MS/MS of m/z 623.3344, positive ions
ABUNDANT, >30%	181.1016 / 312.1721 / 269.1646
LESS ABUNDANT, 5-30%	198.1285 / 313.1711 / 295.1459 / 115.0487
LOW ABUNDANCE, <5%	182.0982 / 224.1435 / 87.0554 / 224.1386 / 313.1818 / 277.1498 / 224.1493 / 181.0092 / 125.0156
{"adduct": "[2M+H]+", "formula": "C18H21N3O2", "precursor_ion": "C36H43N6O4+", "smiles": "Cc1cccc(-c2cccc(CNC(=O)C(C)NC(N)=O)c2)c1", "name": "2-(carbamoylamino)-N-({3'-methyl-[1,1'-biphenyl]-3-yl}methyl)propanamide", "instrument": "Bruker timsTOF Pro 2", "collision_energy": "stepped 20/40/60 eV", "ccs": "240.6"}
